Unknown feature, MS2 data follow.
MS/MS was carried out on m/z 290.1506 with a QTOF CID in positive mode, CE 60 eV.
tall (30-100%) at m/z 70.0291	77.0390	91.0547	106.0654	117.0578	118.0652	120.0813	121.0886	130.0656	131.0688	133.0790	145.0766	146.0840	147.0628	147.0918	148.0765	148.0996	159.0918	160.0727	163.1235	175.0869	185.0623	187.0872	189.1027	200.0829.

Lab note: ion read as [M+H]+, so M = 290.1506 - 1.0073 = 289.1433 Da.
Mass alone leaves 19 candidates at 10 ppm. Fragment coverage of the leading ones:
C15H19N3O3 +2.4 ppm, 93%
C9H20N7O2P +5.9 ppm, 86%
C13H16FN7 -6.2 ppm, 79%
C8H16FN9O2 +7.7 ppm, 90%
C15H19N3O3 (+2.4 ppm, RDBE 8) gives the best fit to the product ions.
Product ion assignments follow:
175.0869 C10H11N2O+, loss of C5H9NO2
163.1235 C10H15N2+, loss of C5H5NO3
148.0996 C9H12N2+, loss of C6H8NO3
146.0840 C9H10N2+, loss of C6H10NO3
145.0766 C9H9N2+, loss of C6H11NO3
120.0813 C8H10N+, loss of C7H10N2O3
118.0652 C8H8N+, loss of C7H12N2O3
91.0547 C7H7+, loss of C8H13N3O3
70.0291 C3H4NO+, loss of C12H16N2O2
Product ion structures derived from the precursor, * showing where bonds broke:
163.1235 *N(C)c1ccc(C)c(N(C)C)c1
91.0547 *c1ccc(C)c(*)c1
70.0291 *c1cc(*)on1
The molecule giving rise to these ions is COc1cc(C(=O)N(C)c2ccc(C)c(N(C)C)c2)on1 (C15H19N3O3).
